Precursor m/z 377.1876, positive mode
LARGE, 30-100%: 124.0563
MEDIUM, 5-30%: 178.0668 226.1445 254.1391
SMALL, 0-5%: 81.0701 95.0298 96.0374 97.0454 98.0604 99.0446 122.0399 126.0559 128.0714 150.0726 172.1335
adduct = [M+H]+
formula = C20H25FN2O4
fragments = 254.1391 C13H20NO4+; 178.0668 C10H9FNO+; 172.1335 C9H18NO2+; 124.0563 C7H7FN+; 96.0374 C6H5F+
smiles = c1cc(F)ccc1N1CC(C(=O)N2CCOCC3(CCOCC3)C2)CC1=O
instrument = Bruker timsTOF Pro 2
collision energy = 40 eV
ccs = 190.6
